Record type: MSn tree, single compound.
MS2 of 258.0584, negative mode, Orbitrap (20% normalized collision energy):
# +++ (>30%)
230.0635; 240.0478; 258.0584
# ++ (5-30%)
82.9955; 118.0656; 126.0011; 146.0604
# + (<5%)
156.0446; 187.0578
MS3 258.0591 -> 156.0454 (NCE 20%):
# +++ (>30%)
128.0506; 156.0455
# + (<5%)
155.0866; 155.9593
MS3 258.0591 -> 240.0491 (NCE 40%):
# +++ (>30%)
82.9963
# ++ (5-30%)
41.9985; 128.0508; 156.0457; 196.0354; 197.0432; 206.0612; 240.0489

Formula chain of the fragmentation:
C14H12NO2S- -(C4H6OS)-> C10H6NO-
C14H12NO2S- -(H2O)-> C14H10NOS-
The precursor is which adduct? [M-H]-. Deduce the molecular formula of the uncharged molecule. C14H13NO2S. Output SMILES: O=C(NC1c2ccccc2CC1O)c1ccsc1.
